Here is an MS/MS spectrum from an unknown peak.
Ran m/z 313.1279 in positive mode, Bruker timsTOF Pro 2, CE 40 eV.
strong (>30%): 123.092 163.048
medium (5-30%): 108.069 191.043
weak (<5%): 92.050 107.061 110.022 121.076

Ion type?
[M+H]+
Can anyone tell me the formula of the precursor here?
C14H16F3N4O+
What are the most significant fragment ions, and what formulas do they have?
163.048 C6H6F3N2+, 123.092 C7H11N2+, 108.069 C6H8N2+
Formula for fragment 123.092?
C7H11N2+
From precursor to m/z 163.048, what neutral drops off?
C8H10N2O
What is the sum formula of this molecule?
C14H15F3N4O
rdbe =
8
Give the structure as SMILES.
Cc1ccc(N(C)C(=O)Cc2ccn(CC(F)(F)F)n2)nc1
